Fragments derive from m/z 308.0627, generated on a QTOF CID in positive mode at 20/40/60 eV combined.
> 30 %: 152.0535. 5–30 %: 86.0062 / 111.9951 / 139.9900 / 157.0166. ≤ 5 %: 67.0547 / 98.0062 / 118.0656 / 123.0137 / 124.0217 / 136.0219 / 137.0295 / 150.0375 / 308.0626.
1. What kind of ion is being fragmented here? [M+H]+
2. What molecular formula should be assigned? C14H14ClN3OS
3. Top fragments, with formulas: 157.0166 C6H6ClN2O+; 152.0535 C8H10NS+; 139.9900 C6H3ClNO+; 111.9951 C5H3ClN+; 86.0062 C3H4NS+
4. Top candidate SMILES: O=C(NC1(c2nccs2)CCCC1)c1ncccc1Cl
